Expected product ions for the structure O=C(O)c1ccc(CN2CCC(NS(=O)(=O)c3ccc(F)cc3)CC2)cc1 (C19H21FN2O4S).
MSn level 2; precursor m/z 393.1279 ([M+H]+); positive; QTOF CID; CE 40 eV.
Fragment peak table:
{"peaks": [[107.0493,12.0],[135.0445,100.0],[218.1183,39.9]]}
